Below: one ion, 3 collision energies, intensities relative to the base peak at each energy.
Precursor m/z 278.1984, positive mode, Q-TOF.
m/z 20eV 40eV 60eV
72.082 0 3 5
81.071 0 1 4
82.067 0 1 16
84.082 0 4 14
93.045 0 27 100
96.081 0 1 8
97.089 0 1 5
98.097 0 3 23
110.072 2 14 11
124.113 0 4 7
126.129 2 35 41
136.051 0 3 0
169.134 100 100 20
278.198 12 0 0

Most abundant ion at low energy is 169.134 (C9H17N2O+); at high energy it is 93.045 (C5H5N2+).
Adduct	[M+H]+
Fragments	169.134 C9H17N2O+, 126.129 C8H16N+, 110.072 C5H8N3+, 98.097 C6H12N+, 93.045 C5H5N2+, 84.082 C5H10N+, 82.067 C5H8N+
Formula	C14H23N5O
Smiles	CCN1CCC(CNC(=O)NCc2cnccn2)CC1
